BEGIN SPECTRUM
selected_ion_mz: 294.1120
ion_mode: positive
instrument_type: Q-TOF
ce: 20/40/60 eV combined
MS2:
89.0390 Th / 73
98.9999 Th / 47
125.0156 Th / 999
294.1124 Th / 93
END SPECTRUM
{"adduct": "[M+H]+", "candidate_formulas": "C13H16ClN5O (+1.3 ppm), C11H15N7OS (-3.9 ppm), C10H16FN3O6 (+8.2 ppm); 33 CHNOPSFCl formulas within 10 ppm", "formula": "C13H16ClN5O", "smiles": "Clc1ccc(Cn2nnnc2N2CCCOCC2)cc1"}
